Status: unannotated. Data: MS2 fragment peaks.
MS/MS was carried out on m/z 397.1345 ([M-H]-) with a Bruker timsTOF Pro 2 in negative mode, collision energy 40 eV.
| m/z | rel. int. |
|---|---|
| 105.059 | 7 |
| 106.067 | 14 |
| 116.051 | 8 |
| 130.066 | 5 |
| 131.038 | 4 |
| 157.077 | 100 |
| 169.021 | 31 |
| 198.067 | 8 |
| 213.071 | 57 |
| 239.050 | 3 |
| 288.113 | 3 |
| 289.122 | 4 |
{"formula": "C20H22N4O3S", "name": "N-[5-(dimethylsulfamoyl)-2-methylphenyl]-1-(2-methylphenyl)-1H-pyrazole-4-carboxamide", "smiles": "Cc1ccc(S(=O)(=O)N(C)C)cc1NC(=O)c1cnn(-c2ccccc2C)c1"}
